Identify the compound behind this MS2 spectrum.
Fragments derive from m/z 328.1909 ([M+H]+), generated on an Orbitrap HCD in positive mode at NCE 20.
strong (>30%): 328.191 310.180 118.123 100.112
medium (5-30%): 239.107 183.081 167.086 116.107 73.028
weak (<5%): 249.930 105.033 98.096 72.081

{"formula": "C20H25NO3", "smiles": "CCN(CC)CCOC(=O)C(O)(c1ccccc1)c1ccccc1", "name": "Benactyzine"}
